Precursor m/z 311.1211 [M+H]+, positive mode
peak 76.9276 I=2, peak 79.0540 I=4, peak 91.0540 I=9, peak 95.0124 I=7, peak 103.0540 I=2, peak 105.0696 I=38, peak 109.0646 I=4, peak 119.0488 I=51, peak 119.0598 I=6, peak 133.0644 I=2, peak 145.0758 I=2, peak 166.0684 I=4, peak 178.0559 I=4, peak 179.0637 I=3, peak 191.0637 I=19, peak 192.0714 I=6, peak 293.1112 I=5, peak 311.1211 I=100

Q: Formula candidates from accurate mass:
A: C18H18N2OS (-0.5 ppm), C15H16F2N2O3 (+3.0 ppm), C9H18N4O8 (+4.4 ppm); 21 CHNOPSFCl formulas within 5 ppm
Q: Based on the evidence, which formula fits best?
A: C18H18N2OS
Q: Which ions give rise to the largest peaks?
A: 191.0637 C10H11N2S+, 119.0488 C8H7O+, 105.0696 C8H9+
Q: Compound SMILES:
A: C(#N)c1c(SCC(=O)c2ccc(C)cc2)nc(C)c(C)c1C
Q: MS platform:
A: Orbitrap ID-X
Q: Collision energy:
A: NCE 20/45/60 merged
